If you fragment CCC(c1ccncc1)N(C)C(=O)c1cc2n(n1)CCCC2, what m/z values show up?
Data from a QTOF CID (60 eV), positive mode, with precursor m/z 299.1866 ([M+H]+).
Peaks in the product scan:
peak_list <- data.frame(mz = c(80.0497, 93.0578, 106.0654, 108.0813, 121.0765, 135.0923, 149.0716, 162.1027),
  intensity = c(53, 18, 30, 22, 61, 100, 93, 34))
CCS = 179.6
